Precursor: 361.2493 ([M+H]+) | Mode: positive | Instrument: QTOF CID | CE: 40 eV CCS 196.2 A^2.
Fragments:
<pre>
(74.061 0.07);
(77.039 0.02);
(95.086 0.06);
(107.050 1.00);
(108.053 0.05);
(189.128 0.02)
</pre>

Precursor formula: C21H33N2O3+. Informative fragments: 107.050 = hydroxybenzyl; 77.039 = phenyl. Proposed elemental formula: C21H32N2O3. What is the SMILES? CC1(C)CC(NC(=O)NCc2ccc(OC3CCCCC3)cc2)CCO1.
